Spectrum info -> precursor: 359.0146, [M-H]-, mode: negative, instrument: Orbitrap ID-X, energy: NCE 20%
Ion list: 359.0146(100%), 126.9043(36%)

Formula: C14H17IO3
Precursor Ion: C14H16IO3-
Diagnostic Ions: 126.9043 = iodide
Smiles: COC(=O)C(C)C(c1ccc(I)c(O)c1)C1CC1
